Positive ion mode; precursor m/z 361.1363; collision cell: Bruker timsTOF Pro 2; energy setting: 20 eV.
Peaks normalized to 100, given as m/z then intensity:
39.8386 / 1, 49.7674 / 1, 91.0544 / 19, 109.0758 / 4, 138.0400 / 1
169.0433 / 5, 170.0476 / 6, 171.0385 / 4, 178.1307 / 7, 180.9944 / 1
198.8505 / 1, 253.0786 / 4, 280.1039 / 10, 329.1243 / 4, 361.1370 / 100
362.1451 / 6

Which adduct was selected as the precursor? [M+H]+
Calc. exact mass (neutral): 360.1285
Parent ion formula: C19H19F2N2O3+
Note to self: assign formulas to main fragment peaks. 253.0786 C12H11F2N2O2+, 170.0476 C10H6N2O+, 91.0544 C7H7+
Give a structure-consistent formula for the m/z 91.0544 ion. C7H7+
Product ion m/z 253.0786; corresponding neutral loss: C7H8O
Telltale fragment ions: 91.0544 = benzyl/tropylium
Molecular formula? C19H18F2N2O3
Degrees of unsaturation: 11
Predicted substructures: amide; carbamate; benzene ring
Tentative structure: O=C(c1cccc(N2CCOC2=O)c1)N(Cc1ccccc1)CC(F)F
